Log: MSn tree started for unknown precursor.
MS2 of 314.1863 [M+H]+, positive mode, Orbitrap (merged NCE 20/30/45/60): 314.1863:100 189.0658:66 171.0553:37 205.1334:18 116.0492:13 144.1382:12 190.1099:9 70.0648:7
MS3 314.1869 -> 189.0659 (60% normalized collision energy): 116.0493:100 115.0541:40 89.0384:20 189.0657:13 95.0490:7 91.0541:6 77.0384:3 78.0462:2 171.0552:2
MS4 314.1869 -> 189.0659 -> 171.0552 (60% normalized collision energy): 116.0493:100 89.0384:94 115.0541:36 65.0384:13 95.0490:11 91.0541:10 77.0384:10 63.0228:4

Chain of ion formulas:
C18H24N3O2+ -(C8H15N)-> C10H9N2O2+ -(H2O)-> C10H7N2O+
1. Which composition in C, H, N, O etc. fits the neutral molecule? C18H23N3O2
2. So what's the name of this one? 4-(2-METHOXYETHYL)-1-(3-PHENYL-1H-PYRAZOLE-5-CARBONYL)PIPERIDINE
3. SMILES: COCCC1CCN(C(=O)c2cc(-c3ccccc3)n[nH]2)CC1
